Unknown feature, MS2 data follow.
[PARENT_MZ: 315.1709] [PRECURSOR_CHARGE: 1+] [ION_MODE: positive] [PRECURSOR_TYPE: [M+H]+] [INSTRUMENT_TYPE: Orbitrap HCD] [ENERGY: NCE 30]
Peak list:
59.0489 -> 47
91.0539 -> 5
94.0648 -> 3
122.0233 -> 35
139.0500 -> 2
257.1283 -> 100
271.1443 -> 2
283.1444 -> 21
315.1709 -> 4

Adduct [M+H]+ -> M = 315.1709 - 1.0073 = 314.1636 Da
Got 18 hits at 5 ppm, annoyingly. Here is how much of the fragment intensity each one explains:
C11H22N8OS -0.3 ppm, 83%
C18H22N2O3 +1.8 ppm, 100%
C8H20F2N8O3 +3.1 ppm, 79%
C13H23ClN6O +4.6 ppm, 100%
Parsimony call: C18H22N2O3 (+1.8 ppm, RDBE 9) beats C13H23ClN6O, which covers the fragments equally but needs more heteroatom kinds.
Interpretation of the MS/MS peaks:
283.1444 C17H19N2O2+, loss of methanol (CH4O)
257.1283 C15H17N2O2+, loss of C3H6O
122.0233 C6H4NO2+, loss of C12H19NO
91.0539 C7H7+, loss of C11H16N2O3; benzyl/tropylium
59.0489 C3H7O+, loss of C15H16N2O2
Pieces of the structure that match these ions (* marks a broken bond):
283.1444 *CCOc1cc(C(=O)NCCCc2ccccc2)ccn1
257.1283 *Oc1cc(C(=O)NCCCc2ccccc2)ccn1
122.0233 *Oc1cc(C(*)=O)ccn1
91.0539 *Cc1ccccc1
Best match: c1ccccc1CCCNC(=O)c1ccnc(OCCOC)c1 [C18H22N2O3]
